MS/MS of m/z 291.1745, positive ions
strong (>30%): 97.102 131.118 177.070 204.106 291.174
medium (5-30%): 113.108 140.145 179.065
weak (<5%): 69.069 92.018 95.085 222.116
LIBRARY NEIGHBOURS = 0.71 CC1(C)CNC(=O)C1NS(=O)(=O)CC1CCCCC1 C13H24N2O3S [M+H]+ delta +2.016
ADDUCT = [M+H]+
NEUTRAL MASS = 290.1664
FORMULA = C13H26N2O3S
FRAGMENTS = 204.106 C9H18NO2S+; 177.070 C6H13N2O2S+; 131.118 C6H15N2O+
SMILES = N(C(C)C(=O)NCCC)S(=O)(=O)CC1CCCCC1
INSTRUMENT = Bruker timsTOF Pro 2
COLLISION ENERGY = 20 eV
CCS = 172.6
